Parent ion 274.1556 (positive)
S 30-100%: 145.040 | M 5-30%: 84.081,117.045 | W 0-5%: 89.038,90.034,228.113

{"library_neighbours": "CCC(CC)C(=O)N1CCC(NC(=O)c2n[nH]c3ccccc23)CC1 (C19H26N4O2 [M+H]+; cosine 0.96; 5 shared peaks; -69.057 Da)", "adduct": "[M+H]+", "candidate_formulas": "C10H22F3N3S (-1.2 ppm), C12H20FN3O3 (-2.0 ppm), C15H19N3O2 (+2.2 ppm), C14H24ClNO2 (-4.5 ppm); 12 CHNOPSFCl formulas within 10 ppm", "formula": "C15H19N3O2", "fragments": "145.040 C8H5N2O+, 117.045 C7H5N2+, 90.034 C6H4N+, 84.081 C5H10N+", "smiles": "C(=O)(c1n[nH]c2ccccc12)N1CCCC(OCC)C1", "instrument": "Bruker timsTOF Pro 2", "collision_energy": "40 eV", "ccs": "159.9"}
